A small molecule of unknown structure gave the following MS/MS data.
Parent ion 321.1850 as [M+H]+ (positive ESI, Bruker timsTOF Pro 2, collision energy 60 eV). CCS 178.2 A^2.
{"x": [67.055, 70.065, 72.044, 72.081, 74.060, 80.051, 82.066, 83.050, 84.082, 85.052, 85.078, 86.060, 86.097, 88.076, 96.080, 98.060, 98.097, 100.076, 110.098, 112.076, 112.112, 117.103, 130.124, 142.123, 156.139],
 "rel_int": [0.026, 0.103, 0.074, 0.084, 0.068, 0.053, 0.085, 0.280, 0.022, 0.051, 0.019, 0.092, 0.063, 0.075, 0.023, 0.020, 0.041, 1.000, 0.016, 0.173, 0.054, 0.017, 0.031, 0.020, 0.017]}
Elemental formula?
C14H28N2O4S
Tentative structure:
CC(C)CN1CCOC(CNS(=O)(=O)CC2CCOC2)C1
Compound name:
N-{[4-(2-methylpropyl)morpholin-2-yl]methyl}-1-(oxolan-3-yl)methanesulfonamide
